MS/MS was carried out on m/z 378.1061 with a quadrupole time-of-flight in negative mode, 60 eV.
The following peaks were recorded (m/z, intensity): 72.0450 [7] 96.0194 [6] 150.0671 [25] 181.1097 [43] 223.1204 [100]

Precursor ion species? [M-H]-. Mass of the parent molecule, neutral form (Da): 379.1137. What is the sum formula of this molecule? C16H21N5O2S2. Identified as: 4-(N-methylacetamido)-N-[3-(3-methylthiophen-2-yl)-1,2,4-thiadiazol-5-yl]piperidine-1-carboxamide. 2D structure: CC(=O)N(C)C1CCN(C(=O)Nc2nc(-c3sccc3C)ns2)CC1.
